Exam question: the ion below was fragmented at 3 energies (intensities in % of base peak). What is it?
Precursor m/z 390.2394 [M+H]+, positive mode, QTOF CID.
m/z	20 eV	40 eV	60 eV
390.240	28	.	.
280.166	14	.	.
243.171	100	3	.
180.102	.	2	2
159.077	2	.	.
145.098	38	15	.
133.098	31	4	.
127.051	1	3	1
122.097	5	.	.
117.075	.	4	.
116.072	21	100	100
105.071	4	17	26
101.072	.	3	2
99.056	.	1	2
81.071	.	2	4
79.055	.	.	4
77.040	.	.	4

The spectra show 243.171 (C12H23N2O3+) as the strongest signal at low energy, with 116.072 (C5H10NO2+) taking its place at high energy.
{"fragments": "280.166 C14H22N3O3+, 243.171 C12H23N2O3+, 145.098 C6H13N2O2+, 116.072 C5H10NO2+, 105.071 C8H9+", "formula": "C21H31N3O4", "smiles": "C1CC2(CCO1)CCN(C(=O)NCc1ccccc1C)CCN2C(=O)COC"}
